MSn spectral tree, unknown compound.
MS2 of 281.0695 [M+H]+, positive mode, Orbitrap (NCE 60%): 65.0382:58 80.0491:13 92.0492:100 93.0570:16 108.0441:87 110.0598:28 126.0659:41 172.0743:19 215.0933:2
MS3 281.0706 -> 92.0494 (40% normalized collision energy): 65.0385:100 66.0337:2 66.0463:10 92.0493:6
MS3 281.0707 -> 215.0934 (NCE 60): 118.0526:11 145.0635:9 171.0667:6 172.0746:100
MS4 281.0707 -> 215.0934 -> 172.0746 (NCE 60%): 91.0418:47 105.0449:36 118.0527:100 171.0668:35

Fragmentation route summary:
C11H13N4O3S+ -(C5H7N3O3S)-> C6H6N+
{"formula": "C11H12N4O3S", "smiles": "COc1cnc(NS(=O)(=O)c2ccc(N)cc2)nc1", "name": "sulfameter"}
